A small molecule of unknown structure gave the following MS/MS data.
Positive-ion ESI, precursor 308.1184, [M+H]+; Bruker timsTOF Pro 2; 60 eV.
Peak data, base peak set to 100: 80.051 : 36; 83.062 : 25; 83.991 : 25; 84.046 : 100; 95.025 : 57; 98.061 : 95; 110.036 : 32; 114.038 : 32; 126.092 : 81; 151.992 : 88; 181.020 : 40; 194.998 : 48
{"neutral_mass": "307.1103", "formula": "C13H17N5O2S", "rdbe": "8", "smiles": "CCCN1CC(CNc2nnc(-c3ccon3)s2)CC1=O"}
